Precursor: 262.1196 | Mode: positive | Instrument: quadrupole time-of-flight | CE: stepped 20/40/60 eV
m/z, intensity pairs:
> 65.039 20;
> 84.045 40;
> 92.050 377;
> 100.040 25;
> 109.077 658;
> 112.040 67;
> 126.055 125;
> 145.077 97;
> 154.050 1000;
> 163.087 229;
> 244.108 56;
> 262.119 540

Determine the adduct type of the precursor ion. [M+H]+. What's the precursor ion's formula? C13H16N3O3+. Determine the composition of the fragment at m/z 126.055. C6H8NO2+. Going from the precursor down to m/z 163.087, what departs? C4H5NO2. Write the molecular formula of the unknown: C13H15N3O3. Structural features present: amide, imide, pyridine. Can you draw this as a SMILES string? Cc1cccc(NC(=O)CCN2C(=O)CCC2=O)n1.
